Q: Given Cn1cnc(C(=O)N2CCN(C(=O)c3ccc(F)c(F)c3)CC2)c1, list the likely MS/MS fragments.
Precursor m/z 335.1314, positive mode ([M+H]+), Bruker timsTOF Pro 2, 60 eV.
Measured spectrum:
strong (>30%): 109.0404
medium (5-30%): 81.0456 113.0206
weak (<5%): 141.0153 141.0272
Collision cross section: 174.9
